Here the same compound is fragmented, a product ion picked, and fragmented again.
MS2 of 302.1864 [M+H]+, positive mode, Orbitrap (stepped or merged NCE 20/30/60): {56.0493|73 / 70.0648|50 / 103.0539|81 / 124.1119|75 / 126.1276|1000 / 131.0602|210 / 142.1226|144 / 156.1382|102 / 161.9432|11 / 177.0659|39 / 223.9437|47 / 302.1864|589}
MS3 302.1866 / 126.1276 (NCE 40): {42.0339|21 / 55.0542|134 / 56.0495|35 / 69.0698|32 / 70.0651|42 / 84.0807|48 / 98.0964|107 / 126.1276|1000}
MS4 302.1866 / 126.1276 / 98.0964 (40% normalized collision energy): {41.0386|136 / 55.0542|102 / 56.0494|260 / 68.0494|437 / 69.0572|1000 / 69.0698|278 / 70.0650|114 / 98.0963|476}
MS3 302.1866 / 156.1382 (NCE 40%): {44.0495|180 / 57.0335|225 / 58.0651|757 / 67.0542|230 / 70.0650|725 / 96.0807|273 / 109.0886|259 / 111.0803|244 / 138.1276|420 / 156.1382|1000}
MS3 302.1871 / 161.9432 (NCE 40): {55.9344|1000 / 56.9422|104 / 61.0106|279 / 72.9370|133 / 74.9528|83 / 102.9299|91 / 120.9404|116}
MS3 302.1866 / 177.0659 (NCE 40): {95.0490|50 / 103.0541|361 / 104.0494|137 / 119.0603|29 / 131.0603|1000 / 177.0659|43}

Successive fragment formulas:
C17H24N3O2+, minus C9H8N2O2 gives C8H16N+, minus C2H4 gives C6H12N+
C17H24N3O2+, minus C8H6N2O gives C9H18NO+
Which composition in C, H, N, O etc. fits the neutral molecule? C17H23N3O2. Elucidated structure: CCC1(CO)CCN(C(=O)Cn2cc3ccccc3n2)CC1.
